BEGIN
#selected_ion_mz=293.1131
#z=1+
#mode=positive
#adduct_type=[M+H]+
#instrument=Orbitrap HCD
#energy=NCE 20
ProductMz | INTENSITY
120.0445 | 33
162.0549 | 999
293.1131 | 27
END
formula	C14H16N2O5
smiles	c1cc(NC(C)=O)ccc1C(=O)N1CCOC(C(=O)O)C1
